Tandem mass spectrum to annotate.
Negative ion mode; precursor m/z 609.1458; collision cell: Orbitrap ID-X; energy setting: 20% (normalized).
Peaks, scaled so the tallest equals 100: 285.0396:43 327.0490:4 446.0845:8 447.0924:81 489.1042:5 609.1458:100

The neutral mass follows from [M-H]- as 609.1458 + 1.0073 = 610.1531 Da.
Mass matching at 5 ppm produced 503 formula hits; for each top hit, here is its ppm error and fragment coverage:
C31H29F6O2PS +0.1 ppm, 100%
C25H26N10O5S2 +0.3 ppm, 100%
C27H30O16 -0.5 ppm, 100%
Equal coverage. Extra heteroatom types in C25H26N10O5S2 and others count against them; C27H30O16 stands (-0.5 ppm, RDBE 13).
Interpreting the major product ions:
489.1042 C23H21O12-, loss of C4H8O4
447.0924 C21H19O11-, loss of an anhydrohexose (C6H10O5)
446.0845 C21H18O11-, loss of C6H11O5
327.0490 C17H11O7-, loss of C10H18O9
285.0396 C15H9O6-, loss of C12H20O10
Here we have Kaempferol 3,7-diglucoside, C27H30O16, whose SMILES is O=c1c(OC2OC(CO)C(O)C(O)C2O)c(-c2ccc(O)cc2)oc2cc(OC3OC(CO)C(O)C(O)C3O)cc(O)c12.
To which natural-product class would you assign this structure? Shikimates and Phenylpropanoids; Flavonoids; Flavonols
Natural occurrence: Vicia faba, Trigonella foenum-graecum, Wisteria floribunda and others
